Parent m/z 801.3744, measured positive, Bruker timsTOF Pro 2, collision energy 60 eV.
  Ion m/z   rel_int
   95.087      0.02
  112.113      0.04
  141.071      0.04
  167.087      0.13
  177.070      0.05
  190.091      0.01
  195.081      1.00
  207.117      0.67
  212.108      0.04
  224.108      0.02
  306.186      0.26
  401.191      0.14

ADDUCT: [2M+H]+
NEUTRAL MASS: 400.1821
FORMULA: C22H28N2O3S
SMILES: CS(=O)(=O)NC1CCCCC1CNC(=O)C1CC1c1ccc2ccccc2c1
